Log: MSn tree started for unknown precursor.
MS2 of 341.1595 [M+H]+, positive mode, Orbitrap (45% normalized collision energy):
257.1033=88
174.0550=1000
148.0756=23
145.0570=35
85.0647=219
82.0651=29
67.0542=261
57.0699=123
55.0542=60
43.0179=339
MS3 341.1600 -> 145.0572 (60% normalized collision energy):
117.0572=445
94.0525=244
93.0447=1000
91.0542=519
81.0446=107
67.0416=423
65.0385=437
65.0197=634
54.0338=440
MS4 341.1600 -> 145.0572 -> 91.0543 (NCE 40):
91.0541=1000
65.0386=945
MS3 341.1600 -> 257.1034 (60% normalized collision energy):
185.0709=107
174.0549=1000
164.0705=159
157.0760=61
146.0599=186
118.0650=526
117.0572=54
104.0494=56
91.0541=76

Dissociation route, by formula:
C18H21N4O3+ -(C5H8O)-> C13H13N4O2+
Top-ranked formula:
C18H20N4O3
Molecular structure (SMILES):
O=C1CCc2cc(C(=O)Nc3cnn(CC4CCCO4)c3)ccc2N1
